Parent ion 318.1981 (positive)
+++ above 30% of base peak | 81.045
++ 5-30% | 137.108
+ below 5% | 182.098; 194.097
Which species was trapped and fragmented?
[M+H]+
What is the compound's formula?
C18H24FN3O
Precursor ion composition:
C18H25FN3O+
Degree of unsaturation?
8
Notes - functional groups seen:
tertiary amine; benzene ring; morpholine; pyrazole; aryl fluoride
Structure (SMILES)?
CC(C)(C)n1cc(CN2CCOC(c3cccc(F)c3)C2)cn1
Instrument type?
Bruker timsTOF Pro 2
Which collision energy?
40 eV
Collision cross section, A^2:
183.8
